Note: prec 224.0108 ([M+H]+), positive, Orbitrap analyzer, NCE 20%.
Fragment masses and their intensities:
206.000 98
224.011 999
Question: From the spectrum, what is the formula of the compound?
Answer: C10H6ClNO3
Question: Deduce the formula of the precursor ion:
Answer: C10H7ClNO3+
Question: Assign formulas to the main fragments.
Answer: 206.000 C10H5ClNO2+
Question: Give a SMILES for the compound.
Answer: O=C(O)c1c[nH]c2ccc(Cl)cc2c1=O
